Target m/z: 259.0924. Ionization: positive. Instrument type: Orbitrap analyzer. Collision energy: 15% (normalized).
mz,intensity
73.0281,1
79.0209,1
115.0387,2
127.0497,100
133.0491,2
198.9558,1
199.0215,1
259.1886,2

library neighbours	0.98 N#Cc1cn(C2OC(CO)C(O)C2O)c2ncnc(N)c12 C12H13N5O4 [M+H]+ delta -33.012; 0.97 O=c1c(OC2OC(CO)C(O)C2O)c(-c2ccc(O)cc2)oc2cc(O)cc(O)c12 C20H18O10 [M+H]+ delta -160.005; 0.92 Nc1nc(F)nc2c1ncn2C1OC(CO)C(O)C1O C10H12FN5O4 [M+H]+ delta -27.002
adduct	[M+H]+
formula	C10H14N2O6
class	Pyrimidine nucleosides
np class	Carbohydrates; Nucleosides
smiles	c1(=O)[nH]c(=O)c(C)cn1C1OC(CO)C(O)C1O
name	5-Methyluridine
reported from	Ctenodiscus crispatus
